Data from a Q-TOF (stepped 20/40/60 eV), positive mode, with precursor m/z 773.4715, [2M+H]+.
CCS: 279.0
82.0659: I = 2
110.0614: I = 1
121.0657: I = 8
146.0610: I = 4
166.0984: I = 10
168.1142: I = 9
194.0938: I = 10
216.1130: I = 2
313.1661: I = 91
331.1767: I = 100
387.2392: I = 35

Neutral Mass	386.2318
Formula	C21H30N4O3
Fragments	387.2392 C21H31N4O3+; 331.1767 C17H23N4O3+; 313.1661 C17H21N4O2+
Smiles	Cc1noc(C2CCN(C(=O)NCc3cccc(COC(C)(C)C)c3)CC2)n1
